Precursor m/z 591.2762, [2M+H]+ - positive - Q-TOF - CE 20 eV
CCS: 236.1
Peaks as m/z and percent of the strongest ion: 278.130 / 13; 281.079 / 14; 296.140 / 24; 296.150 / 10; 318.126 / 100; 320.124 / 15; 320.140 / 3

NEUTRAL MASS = 295.1339
FORMULA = C16H22ClNO2
FRAGMENTS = 296.140 C16H23ClNO2+, 278.130 C16H21ClNO+
SMILES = O=C(CCCc1ccc(Cl)cc1)NCC1CCCC1O
